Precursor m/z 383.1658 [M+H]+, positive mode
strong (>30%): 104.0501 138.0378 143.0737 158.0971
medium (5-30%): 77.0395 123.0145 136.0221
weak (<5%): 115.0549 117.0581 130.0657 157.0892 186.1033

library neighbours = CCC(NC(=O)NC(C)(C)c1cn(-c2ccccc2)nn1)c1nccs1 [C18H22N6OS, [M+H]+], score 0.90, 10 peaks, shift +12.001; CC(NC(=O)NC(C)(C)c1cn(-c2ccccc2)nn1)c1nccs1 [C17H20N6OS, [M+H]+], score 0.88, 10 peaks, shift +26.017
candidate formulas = C19H22N6OS (+2.5 ppm), C18H33Cl2O2P (-2.6 ppm), C16H28FO7P (+7.5 ppm), C11H20F6N6O2 (+8.7 ppm), C15H24F2N2O7 (+8.8 ppm); 97 CHNOPSFCl formulas within 10 ppm
formula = C19H22N6OS
smiles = CC(C)(NC(=O)NC(c1nccs1)C1CC1)c1cn(-c2ccccc2)nn1
instrument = Bruker timsTOF Pro 2
collision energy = 40 eV
ccs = 193.3
